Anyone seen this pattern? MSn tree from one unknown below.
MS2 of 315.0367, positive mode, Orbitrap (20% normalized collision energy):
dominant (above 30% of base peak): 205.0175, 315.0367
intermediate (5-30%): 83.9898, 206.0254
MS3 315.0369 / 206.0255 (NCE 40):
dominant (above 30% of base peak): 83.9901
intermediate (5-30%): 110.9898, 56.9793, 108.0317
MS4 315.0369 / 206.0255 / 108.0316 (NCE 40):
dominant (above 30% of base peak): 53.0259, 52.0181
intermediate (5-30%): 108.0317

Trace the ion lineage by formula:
C14H11N4OS2+, minus C6H5S gives C8H6N4OS+
What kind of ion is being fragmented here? [M+H]+. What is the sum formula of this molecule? C14H10N4OS2. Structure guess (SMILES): c1ccc(SCc2nnc3sc(-c4ccco4)nn23)cc1. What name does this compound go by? 6-(furan-2-yl)-3-(phenylsulfanylmethyl)-[1,2,4]triazolo[3,4-b][1,3,4]thiadiazole.
